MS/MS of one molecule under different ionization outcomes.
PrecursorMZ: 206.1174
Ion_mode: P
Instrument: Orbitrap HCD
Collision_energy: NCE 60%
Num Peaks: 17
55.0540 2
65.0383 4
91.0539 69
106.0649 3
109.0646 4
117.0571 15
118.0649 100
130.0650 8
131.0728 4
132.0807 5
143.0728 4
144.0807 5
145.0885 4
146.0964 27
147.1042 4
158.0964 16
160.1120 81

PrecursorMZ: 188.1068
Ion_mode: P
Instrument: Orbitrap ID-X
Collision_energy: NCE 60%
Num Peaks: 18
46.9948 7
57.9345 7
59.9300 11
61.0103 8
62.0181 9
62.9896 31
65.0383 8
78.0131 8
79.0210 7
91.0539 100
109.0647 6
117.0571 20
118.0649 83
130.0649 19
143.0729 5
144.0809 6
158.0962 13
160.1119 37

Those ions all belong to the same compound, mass 205.1101 from 206.1174 as [M+H]+; 205.1101 from 188.1068 as [M+H-H2O]+.
{"formula": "C12H15NO2", "fragments": "from the [M+H]+ precursor, 160.1120 C11H14N+, 158.0964 C11H12N+, 146.0964 C10H12N+, 118.0649 C8H8N+, 91.0539 C7H7+", "name": "2-[2-(pyrrolidin-1-yl)phenyl]acetic acid", "smiles": "O=C(O)Cc1ccccc1N1CCCC1"}
